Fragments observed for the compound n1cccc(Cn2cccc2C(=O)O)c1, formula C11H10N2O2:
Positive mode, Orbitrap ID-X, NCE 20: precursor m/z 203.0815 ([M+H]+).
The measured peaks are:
m/z: 203.081, rel: 100, annotation: C11H11N2O2+
m/z: 92.049, rel: 9, annotation: C6H6N+
m/z: 159.092, rel: 5, annotation: C10H11N2+
m/z: 185.071, rel: 3, annotation: C11H9N2O+
